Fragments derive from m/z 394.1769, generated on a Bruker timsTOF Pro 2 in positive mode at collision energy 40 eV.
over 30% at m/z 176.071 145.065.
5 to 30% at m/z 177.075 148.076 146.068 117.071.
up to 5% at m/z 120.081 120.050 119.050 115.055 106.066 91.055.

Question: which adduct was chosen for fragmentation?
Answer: [M+H]+
Question: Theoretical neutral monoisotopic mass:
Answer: 393.1689
Question: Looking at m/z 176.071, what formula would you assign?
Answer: C10H10NO2+
Question: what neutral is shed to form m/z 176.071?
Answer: C12H14N2O2
Question: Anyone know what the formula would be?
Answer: C22H23N3O4
Question: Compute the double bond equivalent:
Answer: 13
Question: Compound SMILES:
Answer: CC(NC(=O)N(C)C(C)c1cc2ccccc2o1)c1ccc2c(c1)NC(=O)CO2
